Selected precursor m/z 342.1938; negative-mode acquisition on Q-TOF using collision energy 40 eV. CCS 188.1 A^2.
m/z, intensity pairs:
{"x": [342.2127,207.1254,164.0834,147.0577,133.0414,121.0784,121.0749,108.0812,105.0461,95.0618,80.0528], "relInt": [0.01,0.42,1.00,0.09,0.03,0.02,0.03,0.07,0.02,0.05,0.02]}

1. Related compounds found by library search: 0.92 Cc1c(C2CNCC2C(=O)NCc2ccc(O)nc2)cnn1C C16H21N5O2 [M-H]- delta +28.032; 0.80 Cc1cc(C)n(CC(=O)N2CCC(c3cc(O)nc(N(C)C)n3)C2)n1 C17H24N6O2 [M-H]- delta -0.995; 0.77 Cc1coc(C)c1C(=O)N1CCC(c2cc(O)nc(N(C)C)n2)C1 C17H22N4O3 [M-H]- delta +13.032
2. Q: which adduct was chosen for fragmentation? [M-H]-
3. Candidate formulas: C9H27FN9O2P (+0.4 ppm), C18H25N5O2 (+0.7 ppm), C14H30FNO7 (+1.3 ppm), C16H30N3O3P (-4.1 ppm), C11H30FN7S2 (+6.6 ppm); 28 CHNOPSFCl formulas within 10 ppm
4. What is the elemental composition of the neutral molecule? C18H25N5O2
5. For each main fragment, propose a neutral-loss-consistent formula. 207.1254 C10H15N4O-; 164.0834 C8H10N3O-; 147.0577 C8H7N2O-
6. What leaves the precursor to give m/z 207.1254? C8H9NO
7. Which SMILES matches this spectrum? Cc1c(C2CN(C(=O)c3cc[nH]c3C(C)C)CC2C(N)=O)cnn1C
8. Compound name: (3R,4S)-4-(1,5-dimethyl-1H-pyrazol-4-yl)-1-[2-(propan-2-yl)-1H-pyrrole-3-carbonyl]pyrrolidine-3-carboxamide
